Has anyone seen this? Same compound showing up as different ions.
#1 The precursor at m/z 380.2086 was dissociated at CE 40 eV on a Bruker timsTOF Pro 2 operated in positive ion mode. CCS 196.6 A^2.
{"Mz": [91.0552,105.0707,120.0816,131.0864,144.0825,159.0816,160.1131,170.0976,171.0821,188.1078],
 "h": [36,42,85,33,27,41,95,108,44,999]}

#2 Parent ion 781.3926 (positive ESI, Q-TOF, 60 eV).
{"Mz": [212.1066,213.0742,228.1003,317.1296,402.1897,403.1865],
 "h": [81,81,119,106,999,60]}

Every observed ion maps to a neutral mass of 379.2013 from 380.2086 as [M+H]+, 379.2017 from 781.3926 as [2M+Na]+.
{"formula": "C21H25N5O2", "fragments": "from the [2M+Na]+ precursor, 402.1897 C21H25N5NaO2+; 213.0742 C9H10N4NaO+", "name": "1-[2-({[3-(1,5-dimethyl-1H-pyrazol-4-yl)-1,2-oxazol-5-yl]methyl}amino)-2-phenylethyl]pyrrolidin-2-one", "smiles": "Cc1c(-c2cc(CNC(CN3CCCC3=O)c3ccccc3)on2)cnn1C"}
